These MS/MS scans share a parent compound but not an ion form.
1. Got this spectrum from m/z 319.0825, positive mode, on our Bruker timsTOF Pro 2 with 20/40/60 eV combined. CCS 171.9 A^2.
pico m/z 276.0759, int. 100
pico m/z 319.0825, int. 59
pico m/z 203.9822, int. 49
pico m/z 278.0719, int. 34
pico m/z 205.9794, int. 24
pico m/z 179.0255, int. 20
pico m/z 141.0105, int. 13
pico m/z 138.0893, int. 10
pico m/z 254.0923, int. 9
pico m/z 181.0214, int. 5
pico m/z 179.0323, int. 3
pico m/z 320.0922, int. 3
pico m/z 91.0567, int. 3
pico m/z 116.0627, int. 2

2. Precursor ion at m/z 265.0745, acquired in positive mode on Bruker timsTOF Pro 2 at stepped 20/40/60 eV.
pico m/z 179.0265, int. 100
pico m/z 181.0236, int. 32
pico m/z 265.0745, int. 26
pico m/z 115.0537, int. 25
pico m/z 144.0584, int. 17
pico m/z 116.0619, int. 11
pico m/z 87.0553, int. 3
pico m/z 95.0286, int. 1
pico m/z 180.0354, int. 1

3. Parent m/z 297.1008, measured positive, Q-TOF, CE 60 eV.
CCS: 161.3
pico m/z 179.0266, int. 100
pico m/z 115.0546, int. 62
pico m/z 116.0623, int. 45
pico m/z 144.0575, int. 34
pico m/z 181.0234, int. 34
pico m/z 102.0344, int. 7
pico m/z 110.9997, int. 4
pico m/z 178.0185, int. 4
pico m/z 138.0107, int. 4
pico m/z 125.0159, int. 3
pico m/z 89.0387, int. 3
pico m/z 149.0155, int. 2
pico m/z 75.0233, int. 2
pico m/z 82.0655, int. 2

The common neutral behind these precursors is 296.0933 from 319.0825 as [M+Na]+, 296.0934 from 265.0745 as [M+H-CH3OH]+, 296.0935 from 297.1008 as [M+H]+.
formula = C14H17ClN2O3
fragments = from the [M+H-CH3OH]+ precursor, 179.0265 C10H8ClO+, 116.0619 C9H8+, 115.0537 C9H7+
smiles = c1(Cl)cccc2c1OC1(C)CC2NC(=O)N1CCOC
